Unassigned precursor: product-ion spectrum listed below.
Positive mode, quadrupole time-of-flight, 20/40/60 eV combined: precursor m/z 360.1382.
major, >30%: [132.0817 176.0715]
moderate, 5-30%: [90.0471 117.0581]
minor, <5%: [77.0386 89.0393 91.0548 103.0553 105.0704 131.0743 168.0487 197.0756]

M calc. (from [M+H]+): 360.1382 - 1.0073 = 359.1309 Da
Taking C18H21N3O3S from the 80 candidates at 10 ppm (+1.6 ppm error, RDBE 10).
Fragment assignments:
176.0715 C10H10NO2+, loss of C8H12N2OS
168.0487 C8H10NOS+, loss of C10H12N2O2
132.0817 C9H10N+, loss of C9H12N2O3S
117.0581 C8H7N+, loss of C10H15N2O3S
90.0471 C7H6+, loss of C11H16N3O3S
89.0393 C7H5+, loss of C11H17N3O3S
Answer: C18H21N3O3S, CC(C)Cc1nc(C(=O)NCc2ccc(N3CCOC3=O)cc2)cs1
